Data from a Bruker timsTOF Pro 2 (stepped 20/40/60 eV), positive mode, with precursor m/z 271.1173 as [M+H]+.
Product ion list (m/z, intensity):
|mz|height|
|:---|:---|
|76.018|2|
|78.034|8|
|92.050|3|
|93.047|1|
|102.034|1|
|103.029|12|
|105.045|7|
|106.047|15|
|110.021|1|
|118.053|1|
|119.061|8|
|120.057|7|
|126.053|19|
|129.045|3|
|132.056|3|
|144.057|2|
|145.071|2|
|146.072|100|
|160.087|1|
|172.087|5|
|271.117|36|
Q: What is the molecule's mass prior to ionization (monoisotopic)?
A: 270.1092
Q: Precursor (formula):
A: C12H14F3N4+
Q: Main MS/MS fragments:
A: 146.072 C8H8N3+, 126.053 C4H7F3N+, 106.047 C4H6F2N+, 103.029 C6H3N2+, 78.034 C5H4N+
Q: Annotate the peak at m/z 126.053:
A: C4H7F3N+
Q: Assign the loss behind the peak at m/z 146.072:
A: C4H6F3N
Q: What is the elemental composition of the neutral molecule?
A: C12H13F3N4
Q: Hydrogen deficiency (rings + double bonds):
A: 7
Q: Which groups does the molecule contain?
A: tertiary amine; aniline nitrogen; nitrile; pyridine; piperazine; trifluoromethyl
Q: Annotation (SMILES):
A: N#Cc1cccnc1N1CCN(CC(F)(F)F)CC1
